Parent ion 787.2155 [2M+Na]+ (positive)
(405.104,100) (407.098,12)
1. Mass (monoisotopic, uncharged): 382.1133
2. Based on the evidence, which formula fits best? C16H22N4O3S2
3. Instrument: Bruker timsTOF Pro 2
4. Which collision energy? 20 eV
5. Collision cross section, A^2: 252.1
